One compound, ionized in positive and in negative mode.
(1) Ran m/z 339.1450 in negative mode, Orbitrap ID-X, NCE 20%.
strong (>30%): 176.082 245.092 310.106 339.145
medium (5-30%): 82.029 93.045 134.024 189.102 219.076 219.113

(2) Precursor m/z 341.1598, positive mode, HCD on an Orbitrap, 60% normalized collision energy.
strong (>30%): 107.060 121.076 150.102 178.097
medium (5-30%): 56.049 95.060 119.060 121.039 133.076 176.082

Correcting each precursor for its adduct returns 340.1523 from 339.1450 as [M-H]-; 340.1525 from 341.1598 as [M+H]+.
Formula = C18H20N4O3
Fragments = from the [M+H]+ precursor, 178.097 C9H12N3O+, 150.102 C8H12N3+, 133.076 C8H9N2+, 121.076 C7H9N2+, 107.060 C6H7N2+
Smiles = CCOc1ccc(NC(=O)N2CCN(c3cccnc3)C(=O)C2)cc1
